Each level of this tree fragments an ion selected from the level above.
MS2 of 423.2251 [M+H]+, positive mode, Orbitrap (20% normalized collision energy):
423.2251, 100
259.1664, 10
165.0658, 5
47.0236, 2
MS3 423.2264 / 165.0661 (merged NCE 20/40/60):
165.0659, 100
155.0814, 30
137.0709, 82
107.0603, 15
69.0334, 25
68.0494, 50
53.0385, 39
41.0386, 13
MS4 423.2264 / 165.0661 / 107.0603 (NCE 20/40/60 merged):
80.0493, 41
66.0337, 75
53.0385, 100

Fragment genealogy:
C21H27N8O2+, minus C13H18N6 gives C8H9N2O2+, minus C2H2O2 gives C6H7N2+
1. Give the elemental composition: C21H26N8O2
2. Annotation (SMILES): CCc1nnc2ccc(N3CC4CN(C(=O)Cn5cnc(C)c(C)c5=O)CC4C3)nn12
